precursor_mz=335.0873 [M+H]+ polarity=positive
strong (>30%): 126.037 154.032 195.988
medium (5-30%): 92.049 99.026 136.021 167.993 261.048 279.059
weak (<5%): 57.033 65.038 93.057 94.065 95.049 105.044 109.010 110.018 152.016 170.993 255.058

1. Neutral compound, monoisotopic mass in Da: 334.0810
2. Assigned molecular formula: C16H18N2O2S2
3. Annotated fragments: 195.988 C8H6NOS2+, 167.993 C7H6NS2+, 154.032 C7H8NOS+, 136.021 C7H6NS+, 126.037 C6H8NS+
4. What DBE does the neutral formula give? 9
5. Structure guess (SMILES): C(C)OC(=O)c1c(NC(=S)Nc2ccccc2)sc(C)c1C
6. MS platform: Orbitrap ID-X
7. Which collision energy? NCE 60%
